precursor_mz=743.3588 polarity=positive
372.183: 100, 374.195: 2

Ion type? [2M+H]+. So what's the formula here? C22H21N5O. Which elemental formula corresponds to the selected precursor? C44H43N10O2+. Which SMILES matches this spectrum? N#Cc1cnn(-c2ccccc2)c1NC(=O)CN1CCC1Cc1ccccc1. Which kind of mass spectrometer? Bruker timsTOF Pro 2. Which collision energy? 20 eV. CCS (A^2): 267.6.
